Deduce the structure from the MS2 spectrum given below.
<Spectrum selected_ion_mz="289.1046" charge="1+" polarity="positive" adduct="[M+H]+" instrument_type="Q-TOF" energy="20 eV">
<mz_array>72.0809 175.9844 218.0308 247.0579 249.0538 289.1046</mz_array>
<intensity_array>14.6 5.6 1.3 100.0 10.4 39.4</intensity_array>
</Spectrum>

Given [M+H]+, one obtains M = 289.1046 - 1.0073 = 288.0973 Da.
Elemental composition C12H20N2O2S2 (+2.4 ppm, RDBE 4), picked from 41 formulas within 10 ppm.
Annotated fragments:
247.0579 C9H15N2O2S2+, loss of propene (C3H6)
175.9844 C5H6NO2S2+, loss of C7H15N
72.0809 C4H10N+, loss of C8H11NO2S2
Candidate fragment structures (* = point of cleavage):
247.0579 *Sc1ccc(S(=O)(=O)N(CC)CC)cn1
175.9844 *Sc1ccc(S(*)(=O)=O)cn1
72.0809 *N(CC)CC
Structure: CCN(CC)S(=O)(=O)c1ccc(SC(C)C)nc1 (C12H20N2O2S2).
